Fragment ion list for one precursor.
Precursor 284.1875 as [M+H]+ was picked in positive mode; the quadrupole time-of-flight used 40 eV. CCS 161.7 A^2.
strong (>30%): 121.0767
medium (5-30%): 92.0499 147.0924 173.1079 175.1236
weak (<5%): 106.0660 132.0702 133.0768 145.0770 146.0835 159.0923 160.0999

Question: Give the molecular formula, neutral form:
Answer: C16H21N5
Question: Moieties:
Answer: aniline nitrogen; pyridine; piperidine
Question: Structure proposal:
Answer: Cc1cccc(N2CCC(N(C)c3cccnn3)CC2)n1
